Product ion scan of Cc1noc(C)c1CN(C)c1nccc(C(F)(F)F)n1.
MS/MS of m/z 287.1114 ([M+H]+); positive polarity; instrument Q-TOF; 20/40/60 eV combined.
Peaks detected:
68.0504:74 82.0660:115 110.0606:388 129.0265:32 131.0424:29 143.0422:29 147.0171:56 148.0339:26 149.0327:32 158.0531:84 163.0481:38 169.0457:60 170.0510:38 178.0596:276 188.0441:30 190.0592:999 202.0594:65 204.0748:39 246.0854:113 287.1119:619
